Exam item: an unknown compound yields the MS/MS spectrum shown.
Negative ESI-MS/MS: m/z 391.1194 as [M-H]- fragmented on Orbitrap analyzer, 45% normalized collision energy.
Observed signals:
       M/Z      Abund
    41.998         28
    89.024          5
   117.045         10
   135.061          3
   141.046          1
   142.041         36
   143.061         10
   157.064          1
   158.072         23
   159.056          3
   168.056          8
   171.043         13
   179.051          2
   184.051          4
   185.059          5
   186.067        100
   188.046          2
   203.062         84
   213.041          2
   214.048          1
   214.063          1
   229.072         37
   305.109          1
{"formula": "C21H17FN4O3", "smiles": "CC1(c2cccc(-c3noc(C4CC4c4ccc(F)cc4)n3)c2)NC(=O)NC1=O"}
